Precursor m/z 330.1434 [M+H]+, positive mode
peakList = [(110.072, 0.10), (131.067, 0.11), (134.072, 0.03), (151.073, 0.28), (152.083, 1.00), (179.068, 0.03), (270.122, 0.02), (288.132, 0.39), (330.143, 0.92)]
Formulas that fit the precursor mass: C11H28N3O2PS2 (+0.2 ppm), C12H19F4N3O3 (-0.4 ppm), C15H18F3N3O2 (+3.1 ppm), C12H22F3N3O2S (-7.2 ppm); 48 CHNOPSFCl formulas within 10 ppm
Composition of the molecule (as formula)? C15H18F3N3O2
Give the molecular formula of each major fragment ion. 288.132 C13H17F3N3O+, 151.073 C7H10F3+, 131.067 C7H9F2+, 110.072 C5H8N3+
Annotation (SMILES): CC(=O)Nc1cccnc1NC(=O)C1CCCC(C(F)(F)F)C1
Instrument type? Bruker timsTOF Pro 2
CE: 20 eV
Collision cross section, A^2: 173.3
